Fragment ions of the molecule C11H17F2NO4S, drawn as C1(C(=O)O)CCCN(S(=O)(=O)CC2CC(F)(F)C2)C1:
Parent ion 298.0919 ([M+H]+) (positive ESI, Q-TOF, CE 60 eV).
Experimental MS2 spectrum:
67.051 -- 39
77.039 -- 92
79.056 -- 40
81.070 -- 82
83.074 -- 39
84.083 -- 33
91.055 -- 100
110.098 -- 33
Ion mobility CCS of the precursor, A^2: 171.2
